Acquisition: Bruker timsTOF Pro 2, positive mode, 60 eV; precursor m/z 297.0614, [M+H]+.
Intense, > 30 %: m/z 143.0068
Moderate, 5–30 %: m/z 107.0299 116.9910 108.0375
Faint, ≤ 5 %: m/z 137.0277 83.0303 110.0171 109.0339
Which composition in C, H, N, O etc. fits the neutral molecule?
C14H11ClF2N2O
Annotated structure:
NC(=O)c1ccc(NCc2ccc(F)c(Cl)c2)cc1F
Which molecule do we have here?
4-{[(3-chloro-4-fluorophenyl)methyl]amino}-2-fluorobenzamide
